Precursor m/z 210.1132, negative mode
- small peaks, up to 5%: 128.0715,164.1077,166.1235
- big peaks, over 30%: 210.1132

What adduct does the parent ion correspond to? [M-H]-. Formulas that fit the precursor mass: C9H19F2NS (-0.7 ppm), C11H17NO3 (-1.7 ppm), C5H18N5O2P (+3.1 ppm); 4 CHNOPSFCl formulas within 5 ppm. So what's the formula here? C11H17NO3. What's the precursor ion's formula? C11H16NO3-. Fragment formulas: 166.1235 C10H16NO-, 128.0715 C6H10NO2-. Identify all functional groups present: carboxylic acid, amide, piperidine. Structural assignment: CC1CC1C(=O)N1CCCCC1C(=O)O. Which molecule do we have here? 1-(2-methylcyclopropanecarbonyl)piperidine-2-carboxylic acid. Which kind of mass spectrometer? Orbitrap ID-X. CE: stepped or merged NCE 20/30/60.
